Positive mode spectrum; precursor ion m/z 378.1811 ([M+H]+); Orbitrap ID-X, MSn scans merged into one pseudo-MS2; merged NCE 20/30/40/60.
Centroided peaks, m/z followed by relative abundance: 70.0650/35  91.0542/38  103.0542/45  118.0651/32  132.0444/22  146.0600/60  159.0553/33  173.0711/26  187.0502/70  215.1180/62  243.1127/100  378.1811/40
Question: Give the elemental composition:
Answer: C22H23N3O3
Question: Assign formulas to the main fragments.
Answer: 243.1127 C14H15N2O2+, 215.1180 C13H15N2O+, 187.0502 C10H7N2O2+, 159.0553 C9H7N2O+, 146.0600 C9H8NO+, 118.0651 C8H8N+, 103.0542 C8H7+, 91.0542 C7H7+
Question: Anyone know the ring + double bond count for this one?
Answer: 13
Question: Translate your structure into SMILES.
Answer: C(C(=O)NCC(=O)c1ccccc1)c1nn(CC(C)C)c(=O)c2ccccc12
Question: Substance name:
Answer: EiM08-38448
